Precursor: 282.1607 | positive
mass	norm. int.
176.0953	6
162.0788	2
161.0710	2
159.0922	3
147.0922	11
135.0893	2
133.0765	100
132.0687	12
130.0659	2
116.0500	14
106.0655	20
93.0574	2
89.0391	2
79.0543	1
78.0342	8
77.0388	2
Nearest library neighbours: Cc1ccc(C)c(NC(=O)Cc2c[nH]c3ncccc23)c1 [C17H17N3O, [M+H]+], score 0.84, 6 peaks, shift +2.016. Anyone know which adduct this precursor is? [M+H]+. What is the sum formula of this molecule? C17H19N3O. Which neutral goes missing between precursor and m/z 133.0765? C9H11NO. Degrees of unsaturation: 10. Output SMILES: CC(Nc1ccc2c(c1)CCC(=O)N2C)c1ccccn1. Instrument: Bruker timsTOF Pro 2. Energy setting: 60 eV. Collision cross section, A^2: 173.0.
